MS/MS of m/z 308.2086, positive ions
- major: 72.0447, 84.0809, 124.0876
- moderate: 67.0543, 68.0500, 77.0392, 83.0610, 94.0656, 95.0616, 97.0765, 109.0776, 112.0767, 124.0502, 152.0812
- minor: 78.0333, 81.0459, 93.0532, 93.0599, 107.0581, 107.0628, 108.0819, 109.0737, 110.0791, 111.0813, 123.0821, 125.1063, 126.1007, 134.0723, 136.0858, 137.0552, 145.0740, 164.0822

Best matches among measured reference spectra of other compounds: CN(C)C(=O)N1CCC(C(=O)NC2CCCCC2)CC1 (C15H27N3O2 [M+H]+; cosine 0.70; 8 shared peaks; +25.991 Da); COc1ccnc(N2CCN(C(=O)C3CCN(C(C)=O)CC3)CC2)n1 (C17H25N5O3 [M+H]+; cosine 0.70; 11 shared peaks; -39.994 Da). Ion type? [M+H]+. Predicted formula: C15H25N5O2. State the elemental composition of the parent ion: C15H26N5O2+. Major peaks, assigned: 124.0876 C6H10N3+, 112.0767 C6H10NO+, 94.0656 C6H8N+, 84.0809 C5H10N+, 72.0447 C3H6NO+. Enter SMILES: CCc1nn(C)cc1NC(=O)C1CCN(C(=O)N(C)C)CC1. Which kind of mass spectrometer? Bruker timsTOF Pro 2. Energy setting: 60 eV. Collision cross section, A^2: 178.2.
